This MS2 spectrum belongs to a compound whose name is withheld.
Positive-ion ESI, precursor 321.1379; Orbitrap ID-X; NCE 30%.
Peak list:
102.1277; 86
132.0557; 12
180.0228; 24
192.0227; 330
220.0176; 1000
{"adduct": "[M+H]+", "neutral_mass": "320.1307", "precursor_ion": "C15H21N4O2S+", "fragments": "220.0176 C9H6N3O2S+, 192.0227 C8H6N3OS+, 102.1277 C6H16N+", "formula": "C15H20N4O2S", "groups": "amide; thioether; pyridine", "smiles": "CC(C)N(C(=O)CSc1nc(=O)n2ccccc2n1)C(C)C"}
